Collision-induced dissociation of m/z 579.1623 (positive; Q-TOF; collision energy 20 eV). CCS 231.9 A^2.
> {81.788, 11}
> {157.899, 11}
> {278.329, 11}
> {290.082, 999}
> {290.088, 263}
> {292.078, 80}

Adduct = [2M+H]+
Formula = C15H15NO3S
